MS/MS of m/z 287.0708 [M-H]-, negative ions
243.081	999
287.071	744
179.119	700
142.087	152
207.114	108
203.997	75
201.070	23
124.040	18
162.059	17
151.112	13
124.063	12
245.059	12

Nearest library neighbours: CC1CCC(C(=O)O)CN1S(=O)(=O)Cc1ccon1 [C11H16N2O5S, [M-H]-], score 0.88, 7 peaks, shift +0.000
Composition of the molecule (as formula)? C11H16N2O5S
Formula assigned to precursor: C11H15N2O5S-
Annotate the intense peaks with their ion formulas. 243.081 C10H15N2O3S-; 142.087 C7H12NO2-
Which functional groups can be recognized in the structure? carboxylic acid, sulfonamide, piperidine
SMILES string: O=C(O)CC1CCCCN1S(=O)(=O)Cc1ccon1
Instrument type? Bruker timsTOF Pro 2
CE: 20 eV
CCS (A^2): 158.8
